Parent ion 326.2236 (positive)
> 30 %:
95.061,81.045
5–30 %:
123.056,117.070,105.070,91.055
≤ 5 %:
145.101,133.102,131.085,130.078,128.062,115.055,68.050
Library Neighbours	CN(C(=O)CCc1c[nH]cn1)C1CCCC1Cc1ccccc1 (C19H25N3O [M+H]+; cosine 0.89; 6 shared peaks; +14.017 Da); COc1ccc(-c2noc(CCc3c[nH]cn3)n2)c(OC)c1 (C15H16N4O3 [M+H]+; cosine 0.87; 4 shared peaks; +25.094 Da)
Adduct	[M+H]+
Neutral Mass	325.2154
Formula	C20H27N3O
Fragments	133.102 C10H13+; 123.056 C6H7N2O+; 117.070 C9H9+; 115.055 C9H7+; 105.070 C8H9+; 95.061 C5H7N2+; 91.055 C7H7+; 81.045 C4H5N2+
Diagnostic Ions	91.055 = benzyl/tropylium
Rdbe	9
Smiles	CC(C)c1ccc(C2CCCCN2C(=O)CCc2c[nH]cn2)cc1
Name	3-(1H-imidazol-4-yl)-1-{2-[4-(propan-2-yl)phenyl]piperidin-1-yl}propan-1-one
Instrument	Bruker timsTOF Pro 2
Collision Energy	60 eV
Ccs	189.8
